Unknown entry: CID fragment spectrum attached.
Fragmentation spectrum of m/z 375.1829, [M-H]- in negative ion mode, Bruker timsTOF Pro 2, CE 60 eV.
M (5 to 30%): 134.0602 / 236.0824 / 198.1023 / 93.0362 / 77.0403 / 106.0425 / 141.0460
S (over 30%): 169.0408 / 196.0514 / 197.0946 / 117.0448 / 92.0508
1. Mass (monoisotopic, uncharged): 376.1899
2. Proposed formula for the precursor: C22H23N4O2-
3. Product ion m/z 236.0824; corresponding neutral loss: C8H13NO
4. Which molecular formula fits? C22H24N4O2
5. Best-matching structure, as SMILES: c1cccc(-n2nc3c(c2NC(=O)N(C)Cc2ccccc2OC)CCC3)c1
